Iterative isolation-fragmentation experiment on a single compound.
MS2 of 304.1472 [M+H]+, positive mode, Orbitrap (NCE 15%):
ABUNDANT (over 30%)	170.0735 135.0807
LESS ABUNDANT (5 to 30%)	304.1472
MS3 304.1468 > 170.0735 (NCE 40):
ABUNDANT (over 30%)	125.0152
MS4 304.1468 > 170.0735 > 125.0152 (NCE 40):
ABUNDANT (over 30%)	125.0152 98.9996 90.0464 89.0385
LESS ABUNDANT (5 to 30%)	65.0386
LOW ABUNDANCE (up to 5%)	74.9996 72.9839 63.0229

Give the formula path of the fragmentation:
C18H23ClNO+ -(C9H10O)-> C9H13ClN+ -(C2H7N)-> C7H6Cl+
Which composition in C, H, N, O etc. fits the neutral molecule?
C18H22ClNO
Structure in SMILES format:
COc1cccc(C(C)NCCCc2ccccc2Cl)c1
Give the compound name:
Tecalcet
